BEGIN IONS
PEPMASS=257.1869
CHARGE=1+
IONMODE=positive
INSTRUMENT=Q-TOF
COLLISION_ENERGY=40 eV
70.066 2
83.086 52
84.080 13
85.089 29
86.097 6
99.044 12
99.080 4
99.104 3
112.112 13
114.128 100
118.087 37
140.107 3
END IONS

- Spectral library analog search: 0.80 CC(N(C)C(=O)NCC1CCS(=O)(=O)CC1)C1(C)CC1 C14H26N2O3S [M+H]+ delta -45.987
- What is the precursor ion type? [M+H]+
- What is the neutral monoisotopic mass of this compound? 256.1787
- Which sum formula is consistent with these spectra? C13H24N2O3
- What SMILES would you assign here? CC(N(C)C(=O)NCC1COCCO1)C1(C)CC1
